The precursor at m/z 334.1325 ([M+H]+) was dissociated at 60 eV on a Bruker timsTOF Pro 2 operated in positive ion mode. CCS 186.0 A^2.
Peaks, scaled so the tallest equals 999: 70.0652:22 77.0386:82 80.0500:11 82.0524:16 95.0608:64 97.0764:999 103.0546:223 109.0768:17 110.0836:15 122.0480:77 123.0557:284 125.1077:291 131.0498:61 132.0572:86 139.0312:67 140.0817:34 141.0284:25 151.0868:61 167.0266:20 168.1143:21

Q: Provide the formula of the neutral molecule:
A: C17H20ClN3O2
Q: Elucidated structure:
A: CCn1nc(C)c(C(=O)NC2CCOc3c(Cl)cccc32)c1C
